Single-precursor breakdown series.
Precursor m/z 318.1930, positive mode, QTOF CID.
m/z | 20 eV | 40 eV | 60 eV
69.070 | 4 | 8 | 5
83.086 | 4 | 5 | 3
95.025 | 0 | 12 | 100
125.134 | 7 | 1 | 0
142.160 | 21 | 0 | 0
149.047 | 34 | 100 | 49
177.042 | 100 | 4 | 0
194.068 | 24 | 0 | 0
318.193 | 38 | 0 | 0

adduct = [M+H]+
fragments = 194.068 C7H8N5O2+; 177.042 C7H5N4O2+; 149.047 C6H5N4O+; 142.160 C9H20N+
formula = C16H23N5O2
smiles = c12ccnn1cnn(CC(=O)NC1CCC(C)(C)CC1C)c2=O
